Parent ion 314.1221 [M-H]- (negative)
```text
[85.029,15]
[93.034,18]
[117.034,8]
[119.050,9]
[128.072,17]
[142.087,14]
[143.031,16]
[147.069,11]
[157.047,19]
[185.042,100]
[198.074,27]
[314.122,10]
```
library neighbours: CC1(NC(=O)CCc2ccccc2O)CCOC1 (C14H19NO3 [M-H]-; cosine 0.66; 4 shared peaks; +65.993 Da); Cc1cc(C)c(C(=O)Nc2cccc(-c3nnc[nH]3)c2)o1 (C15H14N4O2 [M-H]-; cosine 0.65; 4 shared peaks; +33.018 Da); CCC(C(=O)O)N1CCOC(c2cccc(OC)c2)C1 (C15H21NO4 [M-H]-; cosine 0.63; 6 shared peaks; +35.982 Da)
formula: C15H19F2NO4
groups: carboxylic acid, tertiary amine, benzene ring, morpholine
smiles: O=C(O)CCCN1CCOC(c2ccc(OC(F)F)cc2)C1
instrument: Orbitrap ID-X
collision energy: NCE 45%
